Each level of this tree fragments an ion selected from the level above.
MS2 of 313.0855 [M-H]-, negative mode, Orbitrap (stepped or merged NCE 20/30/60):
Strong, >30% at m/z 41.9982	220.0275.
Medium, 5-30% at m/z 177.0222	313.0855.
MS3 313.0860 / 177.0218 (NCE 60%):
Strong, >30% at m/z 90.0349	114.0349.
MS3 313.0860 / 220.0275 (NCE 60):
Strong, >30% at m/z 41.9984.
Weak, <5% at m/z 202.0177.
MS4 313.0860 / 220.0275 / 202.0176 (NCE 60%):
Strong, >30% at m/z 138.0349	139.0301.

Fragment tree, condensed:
C16H14ClN4O-, minus C7H8N2O gives C9H6ClN2-
C16H14ClN4O-, minus C6H7N gives C10H7ClN3O-, minus H2O gives C10H5ClN3-
- Suggest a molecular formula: C16H15ClN4O
- Any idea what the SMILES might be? CC(NC(=O)c1cn[nH]c1-c1cccc(Cl)c1)c1ccc[nH]1
